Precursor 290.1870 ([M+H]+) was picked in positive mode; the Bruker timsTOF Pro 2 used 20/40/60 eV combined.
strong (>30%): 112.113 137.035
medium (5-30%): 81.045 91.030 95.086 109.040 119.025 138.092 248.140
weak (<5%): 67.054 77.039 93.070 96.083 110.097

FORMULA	C16H23N3O2
GROUPS	urea; pyridine; piperidine
SMILES	CC(C)Oc1ncccc1NC(=O)N1CCCC2(CC2)C1
NAME	N-[2-(propan-2-yloxy)pyridin-3-yl]-5-azaspiro[2.5]octane-5-carboxamide
